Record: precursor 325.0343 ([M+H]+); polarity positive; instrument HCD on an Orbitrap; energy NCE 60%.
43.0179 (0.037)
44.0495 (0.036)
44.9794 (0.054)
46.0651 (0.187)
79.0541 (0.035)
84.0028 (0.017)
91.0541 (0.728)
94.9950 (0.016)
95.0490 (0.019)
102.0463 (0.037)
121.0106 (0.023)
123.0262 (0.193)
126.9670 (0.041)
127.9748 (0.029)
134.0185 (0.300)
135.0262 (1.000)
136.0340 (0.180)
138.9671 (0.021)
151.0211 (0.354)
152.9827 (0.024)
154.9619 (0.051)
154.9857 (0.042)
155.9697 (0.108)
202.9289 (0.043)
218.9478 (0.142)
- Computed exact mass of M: 324.0272
- Best-fit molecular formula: C10H16N2O4S3
- Determine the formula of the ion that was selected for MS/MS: C10H17N2O4S3+
- Resolved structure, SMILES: C1(C)CC(NCC)c2cc(S(N)(=O)=O)sc2S1(=O)=O
- What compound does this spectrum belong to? dorzolamide
